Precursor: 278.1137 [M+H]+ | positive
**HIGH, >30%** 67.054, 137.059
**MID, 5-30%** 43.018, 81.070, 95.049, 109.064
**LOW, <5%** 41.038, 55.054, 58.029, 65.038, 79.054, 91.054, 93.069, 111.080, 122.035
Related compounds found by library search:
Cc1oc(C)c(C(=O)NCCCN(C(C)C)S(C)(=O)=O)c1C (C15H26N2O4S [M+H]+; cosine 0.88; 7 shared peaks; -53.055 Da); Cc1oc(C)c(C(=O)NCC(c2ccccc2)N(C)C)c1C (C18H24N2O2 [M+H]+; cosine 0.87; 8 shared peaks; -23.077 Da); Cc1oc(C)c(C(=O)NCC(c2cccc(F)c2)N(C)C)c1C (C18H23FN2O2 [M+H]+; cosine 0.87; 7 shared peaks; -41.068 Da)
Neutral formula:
C13H15N3O4
Formula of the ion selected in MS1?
C13H16N3O4+
Product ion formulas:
137.059 C8H9O2+, 109.064 C7H9O+, 95.049 C6H7O+, 67.054 C5H7+, 43.018 C2H3O+
What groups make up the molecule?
carboxylic acid, amide, furan, pyrazole
Tentative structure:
Cc1oc(C)c(C(=O)Nc2cnn(CC(=O)O)c2)c1C
Which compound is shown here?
2-[4-(2,4,5-trimethylfuran-3-amido)-1H-pyrazol-1-yl]acetic acid
Which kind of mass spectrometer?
Orbitrap ID-X
CE:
NCE 60
